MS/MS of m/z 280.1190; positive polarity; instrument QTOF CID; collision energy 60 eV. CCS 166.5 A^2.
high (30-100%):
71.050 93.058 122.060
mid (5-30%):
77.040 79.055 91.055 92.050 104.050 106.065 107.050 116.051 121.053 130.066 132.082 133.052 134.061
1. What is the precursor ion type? [M+H]+
2. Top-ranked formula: C14H17NO5
3. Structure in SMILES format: Cc1cc(OCC(=O)O)ccc1NC(=O)C1CCCO1
